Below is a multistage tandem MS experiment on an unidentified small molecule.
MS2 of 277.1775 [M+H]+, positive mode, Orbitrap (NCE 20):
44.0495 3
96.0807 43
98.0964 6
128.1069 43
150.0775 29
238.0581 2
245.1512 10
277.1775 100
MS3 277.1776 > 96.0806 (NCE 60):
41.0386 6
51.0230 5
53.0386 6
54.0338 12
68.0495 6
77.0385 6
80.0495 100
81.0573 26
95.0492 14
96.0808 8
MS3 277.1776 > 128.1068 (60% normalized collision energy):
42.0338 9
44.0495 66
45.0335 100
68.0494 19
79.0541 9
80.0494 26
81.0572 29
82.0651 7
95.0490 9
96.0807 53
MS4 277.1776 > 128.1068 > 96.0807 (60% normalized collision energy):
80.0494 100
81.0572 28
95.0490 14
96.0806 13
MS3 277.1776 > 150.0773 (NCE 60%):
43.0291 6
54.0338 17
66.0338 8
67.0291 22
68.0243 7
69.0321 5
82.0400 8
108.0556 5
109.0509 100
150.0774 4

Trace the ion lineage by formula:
C13H21N6O+ -(C7H11N5O)-> C6H10N+
C13H21N6O+ -(C6H7N5)-> C7H14NO+ -(CH4O)-> C6H10N+
C13H21N6O+ -(C7H13NO)-> C6H8N5+
- Based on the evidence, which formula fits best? C13H20N6O
- Which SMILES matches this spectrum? COCC1(CNc2cc(C)nc3ncnn23)CCCN1
